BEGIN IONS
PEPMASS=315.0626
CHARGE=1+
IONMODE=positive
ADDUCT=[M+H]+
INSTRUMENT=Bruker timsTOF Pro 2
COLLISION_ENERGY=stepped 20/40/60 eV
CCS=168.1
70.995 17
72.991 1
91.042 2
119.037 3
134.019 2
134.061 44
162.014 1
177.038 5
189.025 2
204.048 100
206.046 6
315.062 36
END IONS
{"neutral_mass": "314.0548", "precursor_ion": "C16H15N2OS2+", "fragments": "204.048 C11H10NOS+", "formula": "C16H14N2OS2", "rdbe": "11", "groups": "methoxy; thioether; benzene ring; pyridine; thiazole", "smiles": "c1sc(-c2ccc(OC)cc2)nc1CSc1ccccn1"}
